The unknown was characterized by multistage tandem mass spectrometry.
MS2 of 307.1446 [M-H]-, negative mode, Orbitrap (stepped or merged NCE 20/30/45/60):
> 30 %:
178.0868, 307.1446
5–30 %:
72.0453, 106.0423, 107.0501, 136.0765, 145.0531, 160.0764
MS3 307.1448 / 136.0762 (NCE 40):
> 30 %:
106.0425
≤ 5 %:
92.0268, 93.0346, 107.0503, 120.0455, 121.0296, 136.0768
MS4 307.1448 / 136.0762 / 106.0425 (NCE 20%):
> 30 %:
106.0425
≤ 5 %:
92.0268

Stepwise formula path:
C19H19N2O2-, minus C11H9NO gives C8H10NO-, minus CH4N gives C7H6O-
Question: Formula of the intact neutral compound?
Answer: C19H20N2O2
Question: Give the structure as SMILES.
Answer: CN(Cc1cccc(O)c1)C(=O)CCc1c[nH]c2ccccc12
